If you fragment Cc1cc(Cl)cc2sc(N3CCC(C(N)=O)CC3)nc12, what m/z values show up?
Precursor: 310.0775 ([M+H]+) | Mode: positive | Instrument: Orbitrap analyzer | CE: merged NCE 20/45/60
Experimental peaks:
tall, over 30%: 211.009 [C9H8ClN2S+], 265.056 [C13H14ClN2S+], 310.077 [C14H17ClN3OS+]
medium, 5 to 30%: 183.998 [C8H7ClNS+], 237.025 [C11H10ClN2S+], 293.051 [C14H14ClN2OS+]
short, up to 5%: 55.054 [C4H7+], 67.054 [C5H7+], 264.048 [C13H13ClN2S+]
